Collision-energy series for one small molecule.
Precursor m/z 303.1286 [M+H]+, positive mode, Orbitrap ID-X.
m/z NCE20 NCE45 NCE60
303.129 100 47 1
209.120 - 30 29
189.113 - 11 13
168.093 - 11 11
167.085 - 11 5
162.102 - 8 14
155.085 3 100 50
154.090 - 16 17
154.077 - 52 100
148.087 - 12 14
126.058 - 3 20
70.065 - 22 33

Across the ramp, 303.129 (C12H20FN4O2S+) is the base peak at the low end and 154.077 (C7H9FN3+) at the high end.
Fragments	209.120 C10H14FN4+, 189.113 C10H13N4+, 168.093 C8H11FN3+, 162.102 C9H12N3+, 154.077 C7H9FN3+, 148.087 C8H10N3+, 70.065 C4H8N+
Formula	C12H19FN4O2S
Smiles	CCc1ncnc(N2CCC(N(C)S(C)(=O)=O)C2)c1F
